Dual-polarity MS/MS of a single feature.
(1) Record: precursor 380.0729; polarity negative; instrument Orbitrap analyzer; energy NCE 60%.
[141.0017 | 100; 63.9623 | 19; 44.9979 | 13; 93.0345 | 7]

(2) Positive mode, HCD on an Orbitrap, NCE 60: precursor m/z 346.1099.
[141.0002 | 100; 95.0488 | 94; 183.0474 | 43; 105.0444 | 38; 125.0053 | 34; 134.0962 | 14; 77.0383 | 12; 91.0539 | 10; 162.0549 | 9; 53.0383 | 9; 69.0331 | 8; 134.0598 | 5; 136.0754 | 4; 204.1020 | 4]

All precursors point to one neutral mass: 345.1035 from 380.0729 as [M+Cl]-, 345.1026 from 346.1099 as [M+H]+.
Question: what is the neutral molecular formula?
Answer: C18H19NO4S
Question: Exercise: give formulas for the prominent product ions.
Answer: from the [M+H]+ precursor, 183.0474 C9H11O2S+; 141.0002 C6H5O2S+; 134.0962 C9H12N+; 125.0053 C6H5OS+; 77.0383 C6H5+
Question: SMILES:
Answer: CC(=O)c1cccc(NC(=O)CCCS(=O)(=O)c2ccccc2)c1
Question: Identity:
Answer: N-(3-acetylphenyl)-4-(benzenesulfonyl)butanamide
